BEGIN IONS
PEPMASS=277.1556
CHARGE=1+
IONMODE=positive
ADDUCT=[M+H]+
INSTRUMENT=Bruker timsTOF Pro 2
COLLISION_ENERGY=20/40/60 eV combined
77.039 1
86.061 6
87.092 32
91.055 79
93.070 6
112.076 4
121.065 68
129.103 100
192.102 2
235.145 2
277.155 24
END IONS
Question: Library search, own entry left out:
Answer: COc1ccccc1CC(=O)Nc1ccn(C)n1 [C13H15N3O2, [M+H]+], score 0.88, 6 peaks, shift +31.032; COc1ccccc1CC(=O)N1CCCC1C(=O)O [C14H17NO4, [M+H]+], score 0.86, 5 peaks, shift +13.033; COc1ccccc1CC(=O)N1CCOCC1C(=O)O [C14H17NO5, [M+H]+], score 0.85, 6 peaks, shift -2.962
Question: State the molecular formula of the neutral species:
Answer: C15H20N2O3
Question: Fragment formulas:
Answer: 129.103 C6H13N2O+; 121.065 C8H9O+; 112.076 C6H10NO+; 93.070 C7H9+; 91.055 C7H7+; 87.092 C4H11N2+; 86.061 C4H8NO+
Question: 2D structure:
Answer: COc1ccccc1CC(=O)N1CCN(C(C)=O)CC1
